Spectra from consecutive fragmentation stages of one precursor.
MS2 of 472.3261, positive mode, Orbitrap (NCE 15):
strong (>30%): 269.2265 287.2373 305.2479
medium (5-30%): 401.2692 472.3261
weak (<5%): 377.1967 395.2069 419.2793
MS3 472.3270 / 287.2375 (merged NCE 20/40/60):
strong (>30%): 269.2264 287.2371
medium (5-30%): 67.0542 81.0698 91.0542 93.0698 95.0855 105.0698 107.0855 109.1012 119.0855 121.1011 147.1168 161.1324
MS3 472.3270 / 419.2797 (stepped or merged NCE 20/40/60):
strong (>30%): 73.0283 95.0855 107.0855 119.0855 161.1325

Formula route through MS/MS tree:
C25H46NO7+, minus C5H15NO6 gives C20H31O+
C25H46NO7+, minus H7NO2 gives C25H39O5+
ADDUCT: [M+NH4]+
FORMULA: C25H42O7
CLASS: Lipids and lipid-like molecules > Prenol lipids > Diterpenoids
SMILES: C=C1C(OC2OCC(O)C(O)C2O)CC2C(C)(C)C(O)CCC2(C)C1CCC(C)=CCO
